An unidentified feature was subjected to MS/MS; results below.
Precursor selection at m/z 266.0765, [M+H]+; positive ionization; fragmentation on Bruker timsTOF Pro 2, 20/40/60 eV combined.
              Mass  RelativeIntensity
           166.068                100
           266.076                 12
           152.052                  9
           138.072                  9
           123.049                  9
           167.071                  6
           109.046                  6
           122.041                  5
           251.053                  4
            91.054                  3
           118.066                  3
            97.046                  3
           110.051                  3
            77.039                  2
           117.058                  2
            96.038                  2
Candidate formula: C12H12FN3OS. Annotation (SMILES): CN(C)c1ccc(C(=O)Nc2nccs2)cc1F.
